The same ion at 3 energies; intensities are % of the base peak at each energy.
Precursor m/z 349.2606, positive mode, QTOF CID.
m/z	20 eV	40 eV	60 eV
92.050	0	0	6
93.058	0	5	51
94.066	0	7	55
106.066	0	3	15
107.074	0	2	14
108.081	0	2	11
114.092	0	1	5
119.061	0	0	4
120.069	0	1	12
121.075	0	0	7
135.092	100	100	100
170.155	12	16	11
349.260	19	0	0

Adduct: [M+H]+
Fragments: 170.155 C10H20NO+, 135.092 C8H11N2+, 120.069 C7H8N2+, 108.081 C7H10N+, 107.074 C7H9N+, 106.066 C7H8N+, 94.066 C6H8N+, 93.058 C6H7N+
Formula: C19H32N4O2
Smiles: CC1CN(C(C(=O)NCc2ccc(N(C)C)nc2)C(C)C)CC(C)O1
